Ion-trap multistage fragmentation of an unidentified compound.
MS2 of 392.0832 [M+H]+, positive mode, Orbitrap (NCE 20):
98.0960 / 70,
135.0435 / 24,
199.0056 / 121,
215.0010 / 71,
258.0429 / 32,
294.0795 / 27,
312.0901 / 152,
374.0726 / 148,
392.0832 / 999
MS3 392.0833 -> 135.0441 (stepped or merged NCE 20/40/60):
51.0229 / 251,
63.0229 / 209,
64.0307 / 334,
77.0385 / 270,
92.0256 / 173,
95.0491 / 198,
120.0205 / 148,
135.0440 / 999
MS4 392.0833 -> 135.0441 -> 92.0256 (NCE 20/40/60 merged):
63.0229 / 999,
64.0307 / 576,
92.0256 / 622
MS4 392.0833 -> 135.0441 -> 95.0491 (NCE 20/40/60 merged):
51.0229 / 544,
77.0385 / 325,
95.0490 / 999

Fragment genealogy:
C15H22NO7S2+ -(C7H15NO5S2)-> C8H7O2+ -(C2H3O)-> C6H4O+
C15H22NO7S2+ -(C7H15NO5S2)-> C8H7O2+ -(C2O)-> C6H7O+
Molecular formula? C15H21NO7S2
Identify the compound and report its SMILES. COc1ccc(S(=O)(=O)N2CCCC(S(C)(=O)=O)CC2)cc1C(=O)O
